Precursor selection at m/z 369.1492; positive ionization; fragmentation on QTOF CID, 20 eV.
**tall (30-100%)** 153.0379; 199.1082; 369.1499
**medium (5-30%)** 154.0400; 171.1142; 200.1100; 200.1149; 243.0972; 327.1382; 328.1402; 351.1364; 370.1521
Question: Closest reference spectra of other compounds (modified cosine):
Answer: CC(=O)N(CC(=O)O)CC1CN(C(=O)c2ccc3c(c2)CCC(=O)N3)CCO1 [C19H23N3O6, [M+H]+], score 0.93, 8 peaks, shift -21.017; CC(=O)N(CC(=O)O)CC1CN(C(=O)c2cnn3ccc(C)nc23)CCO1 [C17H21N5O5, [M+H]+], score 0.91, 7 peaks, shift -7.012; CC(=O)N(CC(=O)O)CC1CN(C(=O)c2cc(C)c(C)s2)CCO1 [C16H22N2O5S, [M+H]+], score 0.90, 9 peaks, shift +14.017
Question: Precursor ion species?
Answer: [M+H]+
Question: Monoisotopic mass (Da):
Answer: 368.1406
Question: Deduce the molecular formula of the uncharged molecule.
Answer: C17H24N2O5S
Question: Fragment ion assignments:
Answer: 327.1382 C15H23N2O4S+; 243.0972 C10H15N2O5+; 199.1082 C9H15N2O3+; 171.1142 C8H15N2O2+; 153.0379 C8H9OS+
Question: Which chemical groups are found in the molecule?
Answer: carboxylic acid, amide, morpholine, thiophene
Question: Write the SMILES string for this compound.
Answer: CCc1sc(C(=O)N2CCOC(CN(CC(=O)O)C(C)=O)C2)cc1C
